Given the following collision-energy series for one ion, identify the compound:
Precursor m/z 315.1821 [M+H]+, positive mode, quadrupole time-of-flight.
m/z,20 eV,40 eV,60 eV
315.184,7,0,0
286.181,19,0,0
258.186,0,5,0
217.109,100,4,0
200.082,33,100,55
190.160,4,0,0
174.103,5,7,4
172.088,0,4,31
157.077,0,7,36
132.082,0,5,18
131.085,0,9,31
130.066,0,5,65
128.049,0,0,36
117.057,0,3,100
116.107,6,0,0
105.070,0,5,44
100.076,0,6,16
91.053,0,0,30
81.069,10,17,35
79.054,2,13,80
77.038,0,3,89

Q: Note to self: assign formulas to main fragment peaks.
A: 286.181 C16H22N4O+; 217.109 C11H13N4O+; 200.082 C11H10N3O+; 172.088 C10H10N3+; 157.077 C10H9N2+; 128.049 C9H6N+; 100.076 C5H10NO+; 81.069 C6H9+
Q: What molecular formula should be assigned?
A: C17H22N4O2
Q: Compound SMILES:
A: n1c(NC(=O)NC(CCO)C2CC2)c(C)cn1-c1ccccc1
